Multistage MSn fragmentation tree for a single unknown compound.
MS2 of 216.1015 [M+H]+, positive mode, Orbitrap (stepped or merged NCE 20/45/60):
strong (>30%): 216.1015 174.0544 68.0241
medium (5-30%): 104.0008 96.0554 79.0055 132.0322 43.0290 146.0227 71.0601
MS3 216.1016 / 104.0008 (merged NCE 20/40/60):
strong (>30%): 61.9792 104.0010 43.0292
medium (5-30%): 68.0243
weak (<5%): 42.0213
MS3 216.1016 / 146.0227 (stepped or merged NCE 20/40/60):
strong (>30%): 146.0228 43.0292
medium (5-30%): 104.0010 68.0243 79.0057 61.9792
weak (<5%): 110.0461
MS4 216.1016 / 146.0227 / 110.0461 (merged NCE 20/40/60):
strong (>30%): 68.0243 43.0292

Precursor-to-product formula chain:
C8H15ClN5+, minus C5H10 gives C3H5ClN5+, minus ClH gives C3H4N5+
Proposed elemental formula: C8H14ClN5. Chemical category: Triazines / 1,3,5-triazines. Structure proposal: CCNc1nc(Cl)nc(NC(C)C)n1. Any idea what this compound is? atrazine.
